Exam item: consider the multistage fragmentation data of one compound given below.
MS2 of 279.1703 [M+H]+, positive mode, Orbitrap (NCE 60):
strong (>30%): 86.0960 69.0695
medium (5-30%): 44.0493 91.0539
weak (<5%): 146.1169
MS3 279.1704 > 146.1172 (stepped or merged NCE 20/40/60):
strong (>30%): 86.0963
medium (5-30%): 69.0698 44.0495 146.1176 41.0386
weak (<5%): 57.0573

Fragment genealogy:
C15H23N2O3+ -(C8H7NO)-> C7H16NO2+
{"formula": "C15H22N2O3", "smiles": "CCC(C)C(NC(=O)NCc1ccccc1)C(=O)OC"}
